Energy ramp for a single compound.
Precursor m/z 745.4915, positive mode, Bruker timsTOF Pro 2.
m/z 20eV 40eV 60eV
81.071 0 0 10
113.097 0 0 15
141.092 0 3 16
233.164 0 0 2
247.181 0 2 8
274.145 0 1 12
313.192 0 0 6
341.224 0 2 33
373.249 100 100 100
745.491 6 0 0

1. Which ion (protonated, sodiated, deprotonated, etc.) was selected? [2M+H]+
2. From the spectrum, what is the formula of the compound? C22H32N2O3
3. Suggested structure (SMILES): COCCC1(C(=O)Nc2ccc(C(=O)N3CCC(C)CC3)cc2C)CCC1
